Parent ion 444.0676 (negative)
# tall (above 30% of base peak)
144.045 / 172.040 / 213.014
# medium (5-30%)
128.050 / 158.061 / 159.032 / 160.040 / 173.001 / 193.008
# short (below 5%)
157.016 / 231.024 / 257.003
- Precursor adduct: [M-H]-
- Calc. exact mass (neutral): 445.0749
- What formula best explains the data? C20H13F6NO4
- Functional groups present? carboxylic acid; methoxy; nitrile; benzene ring; trifluoromethyl
- Canonical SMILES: COc1cc(C=C(C#N)C(=O)O)ccc1OCc1ccc(C(F)(F)F)cc1C(F)(F)F
- Which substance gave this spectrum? PROTAC ERRalpha ligand 2
- MS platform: Orbitrap ID-X
- Which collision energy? NCE 60
